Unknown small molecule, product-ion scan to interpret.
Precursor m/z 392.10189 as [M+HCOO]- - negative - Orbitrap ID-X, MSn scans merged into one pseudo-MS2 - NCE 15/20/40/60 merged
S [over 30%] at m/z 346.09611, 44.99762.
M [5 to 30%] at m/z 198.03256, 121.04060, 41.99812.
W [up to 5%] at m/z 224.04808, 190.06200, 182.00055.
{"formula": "C17H18ClN3O3", "name": "N-{2-[(3-chloro-4-ethoxybenzoyl)amino]ethyl}-2-pyridinecarboxamide", "smiles": "CCOc1ccc(C(=O)NCCNC(=O)c2ccccn2)cc1Cl"}
